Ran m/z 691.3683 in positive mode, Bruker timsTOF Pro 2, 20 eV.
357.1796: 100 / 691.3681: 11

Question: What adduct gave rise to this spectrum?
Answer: [2M+Na]+
Question: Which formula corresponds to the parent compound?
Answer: C18H26N2O4
Question: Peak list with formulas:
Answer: 357.1796 C18H26N2NaO4+
